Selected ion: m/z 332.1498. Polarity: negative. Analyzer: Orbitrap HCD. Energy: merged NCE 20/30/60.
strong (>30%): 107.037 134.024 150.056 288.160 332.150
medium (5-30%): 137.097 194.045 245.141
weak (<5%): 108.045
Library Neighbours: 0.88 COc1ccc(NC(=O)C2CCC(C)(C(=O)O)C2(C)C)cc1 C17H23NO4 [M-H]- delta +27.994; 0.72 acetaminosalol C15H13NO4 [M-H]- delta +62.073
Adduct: [M-H]-
Formula: C18H23NO5
Fragments: 288.160 C17H22NO3-; 150.056 C8H8NO2-; 137.097 C9H13O-; 134.024 C7H4NO2-; 107.037 C6H5NO-
Smiles: CC(=O)Oc1ccc(NC(=O)CCC2CCCCC2)c(C(=O)O)c1
